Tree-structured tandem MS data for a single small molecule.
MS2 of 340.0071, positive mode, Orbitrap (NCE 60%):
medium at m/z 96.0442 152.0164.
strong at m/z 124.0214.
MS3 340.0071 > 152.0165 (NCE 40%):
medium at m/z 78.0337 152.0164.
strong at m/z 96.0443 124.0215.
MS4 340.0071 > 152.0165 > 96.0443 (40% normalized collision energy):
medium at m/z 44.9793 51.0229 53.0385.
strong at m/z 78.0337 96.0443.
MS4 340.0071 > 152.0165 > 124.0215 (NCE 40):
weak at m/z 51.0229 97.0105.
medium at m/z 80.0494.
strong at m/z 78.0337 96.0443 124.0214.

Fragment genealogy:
C14H12Cl2N3OS+ -(C7H6Cl2N2)-> C7H6NOS+ -(C2S)-> C5H6NO+
C14H12Cl2N3OS+ -(C7H6Cl2N2)-> C7H6NOS+ -(CO)-> C6H6NS+
ADDUCT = [M+H]+
FORMULA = C14H11Cl2N3OS
SMILES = O=C(CSc1ccccn1)NN=Cc1ccc(Cl)c(Cl)c1
